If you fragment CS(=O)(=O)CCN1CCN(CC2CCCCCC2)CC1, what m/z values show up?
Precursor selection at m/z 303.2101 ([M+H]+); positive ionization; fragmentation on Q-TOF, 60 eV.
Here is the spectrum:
# s, >30%
70.0652 [C4H8N+],99.0922 [C5H11N2+]
# m, 5-30%
67.0547 [C5H7+],69.0703 [C5H9+],83.0607 [C4H7N2+],84.0682 [C4H8N2+],84.0810 [C5H10N+],85.0762 [C4H9N2+],97.0763 [C5H9N2+],98.0847 [C5H10N2+],113.1081 [C6H13N2+],150.0603 [C5H12NO2S+]
# w, <5%
78.9852 [CH3O2S+],86.0841 [C4H10N2+],87.0923 [C4H11N2+],107.0157 [C3H7O2S+],111.0924 [C6H11N2+]
Ion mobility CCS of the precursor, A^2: 169.5
